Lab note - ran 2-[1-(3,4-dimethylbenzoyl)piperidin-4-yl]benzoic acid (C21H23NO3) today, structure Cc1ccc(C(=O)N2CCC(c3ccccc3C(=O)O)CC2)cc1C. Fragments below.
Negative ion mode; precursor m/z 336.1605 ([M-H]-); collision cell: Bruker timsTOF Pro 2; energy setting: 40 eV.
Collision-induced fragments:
> 30 %: 147.0822 [C10H11O-], 172.0770 [C11H10NO-], 174.0923 [C11H12NO-]
5–30 %: 105.0715 [C8H9-], 158.0973 [C11H12N-], 186.0921 [C12H12NO-], 290.1573 [C20H20NO-], 292.1718 [C20H22NO-]
CCS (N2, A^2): 191.6
